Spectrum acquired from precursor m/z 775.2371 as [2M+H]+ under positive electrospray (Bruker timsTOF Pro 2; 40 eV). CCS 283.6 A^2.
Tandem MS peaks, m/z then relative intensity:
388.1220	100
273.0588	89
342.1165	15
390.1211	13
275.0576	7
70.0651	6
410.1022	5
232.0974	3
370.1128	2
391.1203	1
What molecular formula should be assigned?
C20H21NO5S
Propose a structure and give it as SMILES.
Cc1ccc(S(=O)(=O)Cc2ccc(C(=O)N3CCCC3C(=O)O)cc2)cc1
